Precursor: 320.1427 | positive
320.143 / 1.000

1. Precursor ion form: [M+H]+
2. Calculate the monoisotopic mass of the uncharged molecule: 319.1354
3. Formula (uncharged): C16H21N3O2S
4. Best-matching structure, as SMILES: n1c[nH]c2c1CCN(S(=O)(=O)c1ccc(C(C)(C)C)cc1)C2
5. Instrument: Orbitrap ID-X
6. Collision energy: 20% (normalized)
